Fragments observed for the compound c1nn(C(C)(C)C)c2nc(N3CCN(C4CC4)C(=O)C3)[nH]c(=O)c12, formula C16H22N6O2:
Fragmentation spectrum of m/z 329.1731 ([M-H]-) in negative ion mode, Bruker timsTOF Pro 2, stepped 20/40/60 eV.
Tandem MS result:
133.0151 4
135.0308 3
162.0418 5
174.0420 10
188.0574 4
190.0733 14
191.0941 3
215.0450 2
216.0525 4
218.1046 11
232.1204 3
246.0993 3
246.1362 27
272.1153 5
329.1733 100
